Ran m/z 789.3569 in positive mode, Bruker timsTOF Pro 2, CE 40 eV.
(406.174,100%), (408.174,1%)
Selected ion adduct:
[2M+Na]+
Candidate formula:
C21H25N3O4
Calculated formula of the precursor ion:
C42H50N6NaO8+
